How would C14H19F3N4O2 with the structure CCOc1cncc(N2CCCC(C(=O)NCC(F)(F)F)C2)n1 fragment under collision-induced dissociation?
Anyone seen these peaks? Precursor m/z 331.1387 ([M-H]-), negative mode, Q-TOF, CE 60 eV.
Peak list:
68.9959:53, 95.0260:8, 95.0285:5, 109.0281:13, 110.0365:22, 120.0203:26, 122.0366:25, 134.0356:100, 135.0437:15, 136.0515:47, 148.0522:17, 174.0662:23, 176.0817:15, 185.0461:7, 186.0545:4, 213.0784:8
CCS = 178.3
